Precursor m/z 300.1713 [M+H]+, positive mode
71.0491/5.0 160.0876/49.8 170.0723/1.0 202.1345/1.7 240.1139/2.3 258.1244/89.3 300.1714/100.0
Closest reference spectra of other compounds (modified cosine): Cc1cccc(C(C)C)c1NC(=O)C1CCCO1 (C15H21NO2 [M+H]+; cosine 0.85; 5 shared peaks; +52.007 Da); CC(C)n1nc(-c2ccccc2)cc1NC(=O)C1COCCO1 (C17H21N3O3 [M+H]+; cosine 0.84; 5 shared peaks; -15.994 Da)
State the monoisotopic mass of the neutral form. 299.1634
Formulas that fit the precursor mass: C12H24F3N3S (-0.9 ppm), C17H21N3O2 (+2.2 ppm), C10H26FN5S2 (+8.9 ppm); 22 CHNOPSFCl formulas within 10 ppm
What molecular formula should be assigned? C17H21N3O2
Any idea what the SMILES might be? CC(C)n1nc(-c2ccccc2)cc1NC(=O)C1CCCO1
What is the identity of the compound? N-[3-phenyl-1-(propan-2-yl)-1H-pyrazol-5-yl]oxolane-2-carboxamide
Which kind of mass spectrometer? Bruker timsTOF Pro 2
Collision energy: 20 eV
CCS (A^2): 176.4
